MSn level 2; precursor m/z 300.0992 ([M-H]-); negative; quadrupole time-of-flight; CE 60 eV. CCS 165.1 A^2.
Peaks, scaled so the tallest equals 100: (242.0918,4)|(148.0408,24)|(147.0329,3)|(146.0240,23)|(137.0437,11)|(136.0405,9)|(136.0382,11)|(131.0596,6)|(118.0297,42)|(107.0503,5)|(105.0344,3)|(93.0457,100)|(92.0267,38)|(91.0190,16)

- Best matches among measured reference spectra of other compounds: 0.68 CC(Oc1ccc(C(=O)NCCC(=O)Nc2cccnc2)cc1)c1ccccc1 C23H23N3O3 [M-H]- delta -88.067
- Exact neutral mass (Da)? 301.1063
- Candidate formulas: C15H15N3O4 (+0.7 ppm), C9H24N3O2PS2 (+5.7 ppm), C14H18F2NO2P (+7.2 ppm), C13H12FN7O (-7.5 ppm); 39 CHNOPSFCl formulas within 10 ppm
- Formula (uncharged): C15H15N3O4
- Functional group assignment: carboxylic acid; amide; benzene ring; pyrazole
- Which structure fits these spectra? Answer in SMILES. C1CN(C(=O)c2cccc(OCC(=O)O)c2)Cc2cn[nH]c21
